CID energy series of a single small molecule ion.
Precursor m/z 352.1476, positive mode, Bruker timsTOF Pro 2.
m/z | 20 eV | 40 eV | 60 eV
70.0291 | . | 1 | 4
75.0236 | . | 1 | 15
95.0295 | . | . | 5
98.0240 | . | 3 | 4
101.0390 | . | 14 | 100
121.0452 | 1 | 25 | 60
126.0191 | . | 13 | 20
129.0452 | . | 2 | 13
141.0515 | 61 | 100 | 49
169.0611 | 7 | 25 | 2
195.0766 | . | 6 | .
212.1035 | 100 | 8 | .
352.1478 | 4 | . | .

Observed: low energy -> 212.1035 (C9H14N3O3+) base peak; high energy -> 101.0390 (C8H5+) base peak.
ADDUCT	[M+H]+
FRAGMENTS	212.1035 C9H14N3O3+, 169.0611 C7H9N2O3+, 141.0515 C8H7F2+, 129.0452 C8H5N2+, 126.0191 C5H4NO3+, 121.0452 C8H6F+, 101.0390 C8H5+
FORMULA	C17H19F2N3O3
NAME	1-[1-(2,4-difluorophenyl)ethyl]-4-(3-methoxy-1,2-oxazole-5-carbonyl)piperazine
SMILES	COc1cc(C(=O)N2CCN(C(C)c3ccc(F)cc3F)CC2)on1
